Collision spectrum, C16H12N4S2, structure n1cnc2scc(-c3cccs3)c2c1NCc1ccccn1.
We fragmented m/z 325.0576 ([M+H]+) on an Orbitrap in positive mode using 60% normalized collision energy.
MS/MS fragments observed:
65.0383,44% | 80.0491,5% | 92.0491,37% | 93.0570,4% | 110.0597,100% | 205.9965,9% | 219.0045,4% | 231.9997,22%
